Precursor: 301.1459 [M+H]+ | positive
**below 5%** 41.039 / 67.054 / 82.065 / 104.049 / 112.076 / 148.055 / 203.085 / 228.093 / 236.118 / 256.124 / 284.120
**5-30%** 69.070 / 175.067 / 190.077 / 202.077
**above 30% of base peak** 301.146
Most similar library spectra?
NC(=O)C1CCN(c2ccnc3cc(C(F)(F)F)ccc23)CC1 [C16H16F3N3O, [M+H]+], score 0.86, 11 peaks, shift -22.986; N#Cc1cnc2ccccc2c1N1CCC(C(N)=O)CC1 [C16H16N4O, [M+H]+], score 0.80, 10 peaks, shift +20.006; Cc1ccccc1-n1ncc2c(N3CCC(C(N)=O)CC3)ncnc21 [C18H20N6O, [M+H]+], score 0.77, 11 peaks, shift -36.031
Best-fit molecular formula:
C16H17FN4O
Structure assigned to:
N-(5-Fluoro-6-phenylpyrimidin-4-yl)piperidine-4-carboxamide
2D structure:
c1(F)c(NC(=O)C2CCNCC2)ncnc1-c1ccccc1
Which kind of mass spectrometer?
Orbitrap ID-X
Which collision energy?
stepped or merged NCE 20/60
